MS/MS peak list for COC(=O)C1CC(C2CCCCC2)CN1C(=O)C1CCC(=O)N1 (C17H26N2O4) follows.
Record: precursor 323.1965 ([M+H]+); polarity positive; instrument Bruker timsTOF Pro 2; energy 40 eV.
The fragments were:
84.044 21 C4H6NO+
152.144 100 C10H18N+
212.166 12 C12H22NO2+
CCS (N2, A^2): 183.4
